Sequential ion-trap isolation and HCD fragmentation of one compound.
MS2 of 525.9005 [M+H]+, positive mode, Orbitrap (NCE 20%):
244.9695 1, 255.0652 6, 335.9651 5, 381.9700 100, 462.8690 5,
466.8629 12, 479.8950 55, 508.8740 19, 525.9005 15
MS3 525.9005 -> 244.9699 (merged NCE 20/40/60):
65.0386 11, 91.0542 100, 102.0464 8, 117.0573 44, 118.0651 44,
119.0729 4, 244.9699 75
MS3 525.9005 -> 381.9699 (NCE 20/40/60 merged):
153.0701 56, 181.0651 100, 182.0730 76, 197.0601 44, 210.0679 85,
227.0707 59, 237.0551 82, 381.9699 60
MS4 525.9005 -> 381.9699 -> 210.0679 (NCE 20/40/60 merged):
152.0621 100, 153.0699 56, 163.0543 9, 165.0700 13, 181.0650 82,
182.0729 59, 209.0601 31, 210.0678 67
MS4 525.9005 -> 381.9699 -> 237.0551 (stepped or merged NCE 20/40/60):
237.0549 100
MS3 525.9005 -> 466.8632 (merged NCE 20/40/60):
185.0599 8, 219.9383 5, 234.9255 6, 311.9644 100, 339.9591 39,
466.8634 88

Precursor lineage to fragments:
C15H14I2NO4+ -(C7H6IO4)-> C8H8IN+
C15H14I2NO4+ -(H3IN)-> C15H11IO4+
C15H14I2NO4+ -(C2H5NO)-> C13H9I2O3+
Give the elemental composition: C15H13I2NO4. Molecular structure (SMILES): NC(Cc1ccc(Oc2ccc(O)c(I)c2)c(I)c1)C(=O)O. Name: 3,3'-Diiodo-L-thyronine.
